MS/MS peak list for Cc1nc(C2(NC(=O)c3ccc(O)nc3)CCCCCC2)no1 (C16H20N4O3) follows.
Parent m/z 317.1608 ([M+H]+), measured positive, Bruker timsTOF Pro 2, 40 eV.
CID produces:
122.0242, 1000 = C6H4NO2+ | 137.1078, 812 = C8H13N2+ | 139.0503, 535 = C6H7N2O2+ | 95.0858, 476 = C7H11+ | 112.1122, 193 = C7H14N+ | 216.1023, 191 = C13H14NO2+ | 179.1187, 153 = C10H15N2O+ | 120.0808, 141 = C8H10N+ | 93.0702, 124 = C7H9+ | 188.1076, 107 | 94.0288, 105 = C5H4NO+ | 121.0399, 97 = C6H5N2O+ | 233.1290, 65 = C13H17N2O2+
